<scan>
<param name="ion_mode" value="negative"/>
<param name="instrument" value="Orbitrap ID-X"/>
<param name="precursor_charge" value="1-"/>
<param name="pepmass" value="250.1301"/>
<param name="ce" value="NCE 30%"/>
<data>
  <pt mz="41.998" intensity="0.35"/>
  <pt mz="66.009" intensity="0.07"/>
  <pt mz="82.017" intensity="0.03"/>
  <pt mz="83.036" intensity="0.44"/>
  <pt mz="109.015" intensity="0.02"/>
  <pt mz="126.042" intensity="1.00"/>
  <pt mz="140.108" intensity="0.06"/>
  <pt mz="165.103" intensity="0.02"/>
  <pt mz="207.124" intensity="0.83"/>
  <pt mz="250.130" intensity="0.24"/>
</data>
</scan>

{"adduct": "[M-H]-", "formula": "C11H17N5O2", "smiles": "NC(=O)c1n[nH]nc1NC(=O)CCC1CCCC1", "name": "4-(3-cyclopentylpropanamido)-1H-1,2,3-triazole-5-carboxamide"}
